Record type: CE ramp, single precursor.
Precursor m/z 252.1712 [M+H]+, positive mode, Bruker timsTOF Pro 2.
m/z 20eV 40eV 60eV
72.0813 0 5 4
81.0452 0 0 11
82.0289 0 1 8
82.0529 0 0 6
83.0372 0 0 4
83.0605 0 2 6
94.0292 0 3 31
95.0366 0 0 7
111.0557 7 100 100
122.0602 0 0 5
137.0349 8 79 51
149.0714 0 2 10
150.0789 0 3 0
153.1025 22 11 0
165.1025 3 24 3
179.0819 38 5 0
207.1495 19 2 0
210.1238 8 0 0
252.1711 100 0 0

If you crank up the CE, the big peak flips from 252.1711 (C13H22N3O2+) to 111.0557 (C5H7N2O+).
Fragments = 207.1495 C12H19N2O+; 179.0819 C9H11N2O2+; 165.1025 C9H13N2O+; 153.1025 C8H13N2O+; 137.0349 C6H5N2O2+; 111.0557 C5H7N2O+; 94.0292 C5H4NO+; 81.0452 C4H5N2+
Formula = C13H21N3O2
Smiles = CCCOc1cncc(NC(=O)C(N)C(C)C)c1
Name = 2-amino-3-methyl-N-(5-propoxypyridin-3-yl)butanamide
